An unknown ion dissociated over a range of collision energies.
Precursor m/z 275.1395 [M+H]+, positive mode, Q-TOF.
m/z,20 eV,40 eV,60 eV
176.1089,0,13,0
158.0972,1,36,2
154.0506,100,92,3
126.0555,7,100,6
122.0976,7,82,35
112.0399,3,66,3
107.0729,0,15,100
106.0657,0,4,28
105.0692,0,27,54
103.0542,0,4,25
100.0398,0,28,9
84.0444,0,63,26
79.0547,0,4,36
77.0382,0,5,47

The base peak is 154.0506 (C7H8NO3+) when the collision energy is low and 107.0729 (C7H9N+) when it is high.
fragments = 176.1089 C11H14NO+; 158.0972 C11H12N+; 154.0506 C7H8NO3+; 126.0555 C6H8NO2+; 122.0976 C8H12N+; 112.0399 C5H6NO2+; 107.0729 C7H9N+; 106.0657 C7H8N+
formula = C15H18N2O3
smiles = Cc1ccc(NC(=O)CCN2C(=O)CCC2=O)cc1C
